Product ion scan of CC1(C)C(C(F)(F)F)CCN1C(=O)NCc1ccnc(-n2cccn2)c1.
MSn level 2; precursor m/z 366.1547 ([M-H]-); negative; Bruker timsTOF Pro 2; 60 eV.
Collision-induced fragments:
msms <- data.frame(mz = c(67.0304, 80.0499, 106.0666, 117.0441, 126.0721, 144.0576),
  relInt = c(16, 3, 16, 3, 12, 100),
  ann = c("C3H3N2-", "C5H6N-", "C7H8N-", "C7H5N2-", "C7H9FN-", NA))
Ion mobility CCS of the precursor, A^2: 187.0
